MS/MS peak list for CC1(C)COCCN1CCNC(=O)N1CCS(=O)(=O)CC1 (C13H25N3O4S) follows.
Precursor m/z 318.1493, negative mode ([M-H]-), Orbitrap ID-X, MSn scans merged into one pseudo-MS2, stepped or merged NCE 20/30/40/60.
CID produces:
strong (>30%): 63.9623 [O2S-] 134.0276 [C4H8NO2S-]
medium (5-30%): 318.1484 [C13H24N3O4S-] 64.9701 [HO2S-] 226.1556 [C11H20N3O2-]
weak (<5%): 70.0658 [C4H8N-] 41.9983 [CNO-]
